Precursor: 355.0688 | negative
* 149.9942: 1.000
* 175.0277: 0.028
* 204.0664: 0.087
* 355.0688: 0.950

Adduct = [M-H]-
Neutral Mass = 356.0755
Candidate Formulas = C15H18FN2O3PS (+0.3 ppm), C14H14F2N4O3S (+1.7 ppm), C18H17N2O2PS (+3.5 ppm), C21H18Cl2O (+7.3 ppm), C19H14ClFN2O2 (+9.2 ppm); 137 CHNOPSFCl formulas within 10 ppm
Formula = C14H14F2N4O3S
Fragments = 149.9942 C3H2F2N3S-
Smiles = CCOc1ccc(C(=O)NCC(=O)Nc2nnc(C(F)F)s2)cc1
Name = N-[5-(difluoromethyl)-1,3,4-thiadiazol-2-yl]-2-[(4-ethoxyphenyl)formamido]acetamide
Instrument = Bruker timsTOF Pro 2
Collision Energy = 20 eV
Ccs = 187.1
